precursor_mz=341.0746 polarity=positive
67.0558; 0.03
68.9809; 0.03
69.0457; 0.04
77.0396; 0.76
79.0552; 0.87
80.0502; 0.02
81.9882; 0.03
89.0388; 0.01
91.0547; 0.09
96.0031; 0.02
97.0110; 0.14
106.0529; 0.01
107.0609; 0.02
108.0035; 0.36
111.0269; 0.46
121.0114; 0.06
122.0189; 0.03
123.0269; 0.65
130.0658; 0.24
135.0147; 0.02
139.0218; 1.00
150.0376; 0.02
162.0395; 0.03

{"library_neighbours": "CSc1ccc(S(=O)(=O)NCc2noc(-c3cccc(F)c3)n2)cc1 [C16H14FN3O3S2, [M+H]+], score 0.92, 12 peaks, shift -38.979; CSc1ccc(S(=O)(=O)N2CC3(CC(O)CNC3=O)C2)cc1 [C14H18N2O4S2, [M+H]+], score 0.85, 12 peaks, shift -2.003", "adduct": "[M+H]+", "formula": "C13H16N4O3S2", "diagnostic_ions": "77.0396 = phenyl", "rdbe": "8", "smiles": "CSc1ccc(S(=O)(=O)N2CC(n3cc(CO)nn3)C2)cc1", "instrument": "Bruker timsTOF Pro 2", "collision_energy": "60 eV", "ccs": "184.2"}
